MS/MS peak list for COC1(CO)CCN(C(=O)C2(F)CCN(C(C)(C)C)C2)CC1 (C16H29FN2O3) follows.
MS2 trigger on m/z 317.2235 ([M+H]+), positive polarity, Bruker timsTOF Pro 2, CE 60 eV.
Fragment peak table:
68.050 = 315 <C4H6N+>
69.070 = 187 <C5H9+>
79.054 = 173 <C6H7+>
88.056 = 609 <C4H7FN+>
96.081 = 422 <C6H10N+>
97.065 = 563 <C6H9O+>
110.060 = 204 <C6H8NO+>
112.076 = 176 <C6H10NO+>
116.051 = 332 <C5H7FNO+>
140.071 = 176 <C7H10NO2+>
170.099 = 539 <C9H13FNO+>
200.109 = 1000 <C10H15FNO2+>
